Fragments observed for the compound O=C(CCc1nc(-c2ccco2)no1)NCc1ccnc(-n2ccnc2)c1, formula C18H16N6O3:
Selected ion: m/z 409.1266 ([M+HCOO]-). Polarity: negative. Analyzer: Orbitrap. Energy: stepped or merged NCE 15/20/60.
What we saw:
strong (>30%): 363.121
medium (5-30%): 41.998 67.030 98.024 144.056
weak (<5%): 44.998 70.029 135.056 163.051 228.088
